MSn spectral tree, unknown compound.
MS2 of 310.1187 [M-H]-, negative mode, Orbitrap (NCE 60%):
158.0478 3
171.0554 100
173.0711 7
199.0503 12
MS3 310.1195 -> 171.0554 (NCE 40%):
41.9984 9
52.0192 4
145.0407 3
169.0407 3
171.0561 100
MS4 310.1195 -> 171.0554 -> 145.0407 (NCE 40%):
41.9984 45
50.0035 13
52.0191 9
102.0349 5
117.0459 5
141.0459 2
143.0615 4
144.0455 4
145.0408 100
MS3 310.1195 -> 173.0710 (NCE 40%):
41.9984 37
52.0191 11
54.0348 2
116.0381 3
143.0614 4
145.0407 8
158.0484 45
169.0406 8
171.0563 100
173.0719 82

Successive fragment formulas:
C17H16N3O3- -(C7H9NO2)-> C10H7N2O- -(C2H2)-> C8H5N2O-
C17H16N3O3- -(C7H7NO2)-> C10H9N2O-
formula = C17H17N3O3
smiles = O=C(CCc1nc(=O)c2ccccc2[nH]1)NCCc1ccco1
